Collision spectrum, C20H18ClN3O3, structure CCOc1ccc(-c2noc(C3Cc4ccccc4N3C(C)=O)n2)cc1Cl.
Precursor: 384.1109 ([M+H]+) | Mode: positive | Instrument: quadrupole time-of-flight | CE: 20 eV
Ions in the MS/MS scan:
118.0662 (100), 160.0768 (87), 188.0719 (13), 196.0536 (5), 342.1019 (26)
CCS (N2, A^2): 268.7
